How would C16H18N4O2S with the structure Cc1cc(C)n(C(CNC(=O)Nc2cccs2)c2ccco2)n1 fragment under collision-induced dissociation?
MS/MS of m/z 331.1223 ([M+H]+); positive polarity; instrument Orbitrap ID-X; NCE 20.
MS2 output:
235.0536(100) (C11H11N2O2S+)
110.0598(75) (C6H8NO+)
153.0115(20) (C6H5N2OS+)
100.0213(14) (C4H6NS+)
136.0391(8) (C7H6NO2+)
97.0758(6) (C5H9N2+)
167.0273(5) (C7H7N2OS+)
192.0476(2)
